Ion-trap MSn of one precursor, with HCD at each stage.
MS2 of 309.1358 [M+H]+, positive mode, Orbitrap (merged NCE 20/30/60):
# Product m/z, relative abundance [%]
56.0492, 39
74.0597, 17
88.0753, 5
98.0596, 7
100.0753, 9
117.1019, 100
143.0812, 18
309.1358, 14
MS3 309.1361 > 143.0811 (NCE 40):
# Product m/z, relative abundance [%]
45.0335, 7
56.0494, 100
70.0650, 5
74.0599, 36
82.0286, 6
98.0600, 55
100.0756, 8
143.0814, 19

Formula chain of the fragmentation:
C14H18FN4O3+ -(C8H7FN2O)-> C6H11N2O2+
1. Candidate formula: C14H17FN4O3
2. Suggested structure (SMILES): NCC1CN(C(=O)NCc2noc3ccc(F)cc23)CCO1
